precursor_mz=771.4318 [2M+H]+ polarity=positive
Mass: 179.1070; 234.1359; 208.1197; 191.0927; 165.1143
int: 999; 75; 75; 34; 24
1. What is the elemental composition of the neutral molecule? C20H27N5O3
2. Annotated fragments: 234.1359 C11H16N5O+, 208.1197 C9H14N5O+, 191.0927 C9H11N4O+, 179.1070 C11H15O2+
3. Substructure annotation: methoxy, urea, benzene ring, piperazine, pyrimidine
4. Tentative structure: COc1ccc(C(C)NC(=O)N2CCN(c3ncccn3)CC2)c(C)c1OC
5. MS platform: Bruker timsTOF Pro 2
6. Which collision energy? 40 eV
7. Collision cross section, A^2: 269.6
